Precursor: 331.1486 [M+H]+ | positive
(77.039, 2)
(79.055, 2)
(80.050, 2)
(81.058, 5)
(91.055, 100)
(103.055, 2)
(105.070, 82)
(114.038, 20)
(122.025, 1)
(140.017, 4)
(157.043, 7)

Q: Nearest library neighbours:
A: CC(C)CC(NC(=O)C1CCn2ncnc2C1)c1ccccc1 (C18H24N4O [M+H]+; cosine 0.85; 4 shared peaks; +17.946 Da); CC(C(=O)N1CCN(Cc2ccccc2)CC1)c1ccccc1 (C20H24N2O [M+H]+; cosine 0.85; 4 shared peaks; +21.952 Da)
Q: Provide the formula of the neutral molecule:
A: C18H22N2O2S
Q: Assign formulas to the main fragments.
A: 157.043 C6H9N2OS+, 140.017 C6H6NOS+, 114.038 C5H8NS+, 91.055 C7H7+
Q: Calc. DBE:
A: 9
Q: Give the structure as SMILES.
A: CCC(C)C(C(=O)Nc1cc(C(N)=O)sc1C)c1ccccc1
Q: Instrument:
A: Bruker timsTOF Pro 2
Q: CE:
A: 40 eV
Q: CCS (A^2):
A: 189.2
